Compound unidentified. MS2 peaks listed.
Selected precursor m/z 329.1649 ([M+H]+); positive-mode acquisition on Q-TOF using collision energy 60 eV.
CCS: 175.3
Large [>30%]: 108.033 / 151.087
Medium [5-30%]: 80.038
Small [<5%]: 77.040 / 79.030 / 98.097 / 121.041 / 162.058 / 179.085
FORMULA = C14H24N4O3S
SMILES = CC(C)Cc1cc(C(=O)N2CCCC(CS(N)(=O)=O)C2)[nH]n1
